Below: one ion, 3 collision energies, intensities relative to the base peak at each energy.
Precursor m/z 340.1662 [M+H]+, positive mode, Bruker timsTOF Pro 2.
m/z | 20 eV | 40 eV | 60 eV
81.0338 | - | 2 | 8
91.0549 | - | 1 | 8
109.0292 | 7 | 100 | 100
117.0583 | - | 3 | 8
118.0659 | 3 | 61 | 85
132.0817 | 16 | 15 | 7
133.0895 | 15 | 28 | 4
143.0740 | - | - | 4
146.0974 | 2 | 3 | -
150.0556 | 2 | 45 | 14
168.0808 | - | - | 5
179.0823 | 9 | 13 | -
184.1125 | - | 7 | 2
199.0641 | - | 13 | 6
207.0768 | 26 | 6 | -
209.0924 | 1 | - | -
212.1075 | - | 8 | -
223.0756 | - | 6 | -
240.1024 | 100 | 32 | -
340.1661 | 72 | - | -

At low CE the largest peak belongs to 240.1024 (C15H14NO2+); by high CE, 109.0292 (C6H5O2+) is largest.
fragments: 240.1024 C15H14NO2+; 207.0768 C10H11N2O3+; 199.0641 C12H9NO2+; 179.0823 C9H11N2O2+; 150.0556 C8H8NO2+; 133.0895 C9H11N+; 132.0817 C9H10N+; 118.0659 C8H8N+
formula: C19H21N3O3
smiles: CC1Cc2ccccc2N1Cc1occc1C(=O)N1CCNC(=O)C1
